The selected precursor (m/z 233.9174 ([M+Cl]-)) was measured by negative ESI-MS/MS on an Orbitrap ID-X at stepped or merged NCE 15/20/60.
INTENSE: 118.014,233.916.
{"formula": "C3H6BrNO4", "precursor_ion": "C3H6BrClNO4-", "fragments": "118.014 C3H4NO4-", "class": "Organic nitro compounds", "smiles": "[O-][N+](=O)C(Br)(CO)CO", "name": "bronopol"}
